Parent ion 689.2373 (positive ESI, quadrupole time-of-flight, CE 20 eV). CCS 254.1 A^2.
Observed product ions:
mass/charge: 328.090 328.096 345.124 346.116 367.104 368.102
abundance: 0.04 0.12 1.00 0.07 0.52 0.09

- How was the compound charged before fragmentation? [2M+H]+
- MolecularFormula: C15H21ClN2O5
